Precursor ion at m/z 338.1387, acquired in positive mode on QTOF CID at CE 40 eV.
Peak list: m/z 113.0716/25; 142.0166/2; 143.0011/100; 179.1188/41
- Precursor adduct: [M+H]+
- Monoisotopic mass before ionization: 337.1306
- Deduce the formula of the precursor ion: C15H21ClN5O2+
- Note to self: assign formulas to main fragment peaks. 143.0011 C5H4ClN2O+; 113.0716 C5H9N2O+
- formula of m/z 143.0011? C5H4ClN2O+
- Which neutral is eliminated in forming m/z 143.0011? C10H17N3O
- Based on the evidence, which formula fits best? C15H20ClN5O2
- Index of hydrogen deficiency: 8
- Annotated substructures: amide; pyrazole; aryl chloride
- Substance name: 4-chloro-N-[(1S,3R)-3-[(5-ethyl-1,3,4-oxadiazol-2-yl)methyl]cyclopentyl]-1-methyl-1H-pyrazole-3-carboxamide
- Proposed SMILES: CCc1nnc(CC2CCC(NC(=O)c3nn(C)cc3Cl)C2)o1
